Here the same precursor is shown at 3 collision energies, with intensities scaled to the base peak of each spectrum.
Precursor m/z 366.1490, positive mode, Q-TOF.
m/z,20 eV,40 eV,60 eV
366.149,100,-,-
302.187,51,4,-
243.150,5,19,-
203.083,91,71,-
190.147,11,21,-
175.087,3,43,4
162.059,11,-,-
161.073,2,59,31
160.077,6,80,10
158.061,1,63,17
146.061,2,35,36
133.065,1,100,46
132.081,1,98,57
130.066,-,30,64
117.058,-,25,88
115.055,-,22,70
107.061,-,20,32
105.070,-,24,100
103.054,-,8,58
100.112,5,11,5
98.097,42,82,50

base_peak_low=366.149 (C17H24N3O4S+); base_peak_high=105.070 (C8H9+)
Adduct: [M+H]+
Fragments: 203.083 C11H11N2O2+; 175.087 C10H11N2O+; 162.059 C6H12NO2S+; 161.073 C6H13N2OS+; 160.077 C10H10NO+; 158.061 C10H8NO+; 146.061 C9H8NO+; 133.065 C9H9O+
Formula: C17H23N3O4S
Smiles: CC1CCN(S(=O)(=O)Nc2ccc(C3CC(=O)NC(=O)C3)cc2)CC1
